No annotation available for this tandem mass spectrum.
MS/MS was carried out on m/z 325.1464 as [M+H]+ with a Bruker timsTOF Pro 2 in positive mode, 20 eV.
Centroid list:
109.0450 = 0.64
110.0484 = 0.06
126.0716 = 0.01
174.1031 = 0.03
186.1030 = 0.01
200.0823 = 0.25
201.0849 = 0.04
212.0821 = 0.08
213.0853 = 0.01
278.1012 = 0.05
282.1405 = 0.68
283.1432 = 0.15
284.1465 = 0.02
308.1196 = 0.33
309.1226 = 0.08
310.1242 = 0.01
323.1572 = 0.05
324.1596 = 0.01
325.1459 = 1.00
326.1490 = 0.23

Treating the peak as [M+H]+ leaves a neutral of 325.1464 - 1.0073 = 324.1391 Da.
46 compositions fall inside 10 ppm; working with C18H17FN4O (+1.5 ppm; RDBE 12).
Diagnostic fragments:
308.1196 C18H15FN3O+, loss of ammonia (H3N)
212.0821 C12H10N3O+, loss of C6H8FN
200.0823 C11H10N3O+, loss of C7H8FN
109.0450 C7H6F+, loss of C11H12N4O; fluorobenzyl
Fragment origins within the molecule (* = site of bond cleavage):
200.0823 *C(=O)Nc1cc(C)n(-c2ccccc2)n1
109.0450 *Cc1ccc(F)cc1
So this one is 1-[(4-fluorophenyl)methyl]-3-(5-methyl-1-phenyl-1H-pyrazol-3-yl)urea, C18H17FN4O, with SMILES n1(-c2ccccc2)nc(NC(=O)NCc2ccc(F)cc2)cc1C.
